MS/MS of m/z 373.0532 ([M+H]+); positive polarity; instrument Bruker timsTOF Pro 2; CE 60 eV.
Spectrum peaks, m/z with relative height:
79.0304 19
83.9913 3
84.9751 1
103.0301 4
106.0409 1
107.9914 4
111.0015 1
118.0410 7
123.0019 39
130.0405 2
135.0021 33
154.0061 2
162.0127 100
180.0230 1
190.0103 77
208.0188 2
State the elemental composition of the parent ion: C17H14ClN4O2S+
Peak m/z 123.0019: C5H3N2S+
Anyone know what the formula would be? C17H13ClN4O2S
Suggested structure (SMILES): CC1CN(C(=O)c2csc(-c3cnccn3)n2)c2cc(Cl)ccc2O1
Compound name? 6-chloro-2-methyl-4-[2-(pyrazin-2-yl)-1,3-thiazole-4-carbonyl]-3,4-dihydro-2H-1,4-benzoxazine
